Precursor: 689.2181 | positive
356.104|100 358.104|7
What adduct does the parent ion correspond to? [2M+Na]+
Which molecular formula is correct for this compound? C16H19N3O3S
Peak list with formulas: 356.104 C16H19N3NaO3S+
Instrument: Bruker timsTOF Pro 2
Energy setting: 40 eV
Collision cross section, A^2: 254.1
